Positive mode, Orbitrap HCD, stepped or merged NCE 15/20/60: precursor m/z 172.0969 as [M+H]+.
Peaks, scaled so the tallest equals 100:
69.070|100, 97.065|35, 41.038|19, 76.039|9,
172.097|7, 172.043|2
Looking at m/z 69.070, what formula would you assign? C5H9+. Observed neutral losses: C2H5NO2 (glycine) to 97.065. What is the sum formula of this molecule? C8H13NO3. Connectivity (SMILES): O=C(O)CNC(=O)C1CCCC1.
